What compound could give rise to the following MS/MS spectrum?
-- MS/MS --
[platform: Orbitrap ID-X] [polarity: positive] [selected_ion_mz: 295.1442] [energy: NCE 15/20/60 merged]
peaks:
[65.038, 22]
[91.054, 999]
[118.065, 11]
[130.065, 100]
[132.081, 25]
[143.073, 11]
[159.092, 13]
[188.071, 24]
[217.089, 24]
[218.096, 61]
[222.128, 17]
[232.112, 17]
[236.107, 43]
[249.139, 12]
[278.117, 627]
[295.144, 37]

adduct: [M+H]+
formula: C18H18N2O2
smiles: NC(Cc1c[nH]c2ccccc12)C(=O)OCc1ccccc1
name: L-Tryptophan benzyl ester
